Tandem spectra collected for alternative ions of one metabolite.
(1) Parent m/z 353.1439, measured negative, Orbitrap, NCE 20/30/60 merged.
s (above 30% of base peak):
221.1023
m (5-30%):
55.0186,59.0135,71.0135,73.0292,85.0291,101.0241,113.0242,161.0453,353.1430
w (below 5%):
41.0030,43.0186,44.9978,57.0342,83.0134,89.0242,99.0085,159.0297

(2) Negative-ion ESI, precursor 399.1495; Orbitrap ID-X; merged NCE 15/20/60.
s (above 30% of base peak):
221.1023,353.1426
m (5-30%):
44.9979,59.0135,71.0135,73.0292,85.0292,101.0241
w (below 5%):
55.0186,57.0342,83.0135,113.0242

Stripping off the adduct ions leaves 354.1512 from 353.1439 as [M-H]-; 354.1513 from 399.1495 as [M+HCOO]-.
Empirical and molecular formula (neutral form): C14H26O10. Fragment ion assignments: from the [M-H]- precursor, 221.1023 C9H17O6-; 161.0453 C6H9O5-; 101.0241 C4H5O3-; 71.0135 C3H3O2-; 59.0135 C2H3O2-. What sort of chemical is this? Carbohydrates and carbohydrate conjugates. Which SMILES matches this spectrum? CCCOC1OC(CO)C(O)C(O)C1OC1OCC(O)C(O)C1O.
